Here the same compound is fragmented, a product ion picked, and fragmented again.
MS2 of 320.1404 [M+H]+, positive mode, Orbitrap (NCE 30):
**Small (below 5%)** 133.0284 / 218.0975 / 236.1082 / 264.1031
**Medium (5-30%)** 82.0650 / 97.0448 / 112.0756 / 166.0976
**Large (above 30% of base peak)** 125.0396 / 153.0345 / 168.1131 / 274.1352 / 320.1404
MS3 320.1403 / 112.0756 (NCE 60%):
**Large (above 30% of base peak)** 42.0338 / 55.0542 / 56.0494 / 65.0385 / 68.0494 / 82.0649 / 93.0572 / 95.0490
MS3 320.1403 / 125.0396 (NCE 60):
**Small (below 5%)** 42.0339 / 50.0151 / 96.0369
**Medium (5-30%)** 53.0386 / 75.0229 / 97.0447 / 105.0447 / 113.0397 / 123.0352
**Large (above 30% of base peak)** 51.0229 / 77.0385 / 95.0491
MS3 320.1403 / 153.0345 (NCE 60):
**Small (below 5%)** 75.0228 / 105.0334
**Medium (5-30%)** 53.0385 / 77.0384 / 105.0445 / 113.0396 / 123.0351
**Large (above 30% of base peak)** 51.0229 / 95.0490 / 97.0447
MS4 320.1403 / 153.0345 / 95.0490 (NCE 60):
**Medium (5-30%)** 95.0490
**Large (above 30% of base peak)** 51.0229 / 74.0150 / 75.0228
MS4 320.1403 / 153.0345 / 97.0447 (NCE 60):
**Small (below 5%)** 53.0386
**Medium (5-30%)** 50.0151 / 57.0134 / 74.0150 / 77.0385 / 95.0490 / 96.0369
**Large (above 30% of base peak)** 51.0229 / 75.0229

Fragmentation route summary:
C16H19FN3O3+, minus C10H9FN2O2 gives C6H10NO+
C16H19FN3O3+, minus C9H13N3O2 gives C7H6FO+
C16H19FN3O3+, minus C8H13N3O gives C8H6FO2+, minus C2O2 gives C6H6F+
1. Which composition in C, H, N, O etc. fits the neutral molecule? C16H18FN3O3
2. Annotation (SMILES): Cc1noc(C2CCN(C(C(=O)O)c3ccccc3F)CC2)n1
